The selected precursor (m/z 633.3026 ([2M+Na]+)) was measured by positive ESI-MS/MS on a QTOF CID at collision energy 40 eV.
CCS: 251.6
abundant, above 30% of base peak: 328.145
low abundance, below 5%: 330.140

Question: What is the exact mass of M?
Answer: 305.1562
Question: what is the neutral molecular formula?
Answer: C16H23N3OS
Question: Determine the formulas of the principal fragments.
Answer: 328.145 C16H23N3NaOS+
